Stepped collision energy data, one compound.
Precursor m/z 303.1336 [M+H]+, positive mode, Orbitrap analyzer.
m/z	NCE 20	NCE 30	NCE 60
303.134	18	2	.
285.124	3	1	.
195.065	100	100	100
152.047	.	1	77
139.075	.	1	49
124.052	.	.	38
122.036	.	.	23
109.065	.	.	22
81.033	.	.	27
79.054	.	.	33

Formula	C16H18N2O4
Smiles	COc1cc(C(=O)NCc2ccccn2)cc(OC)c1OC
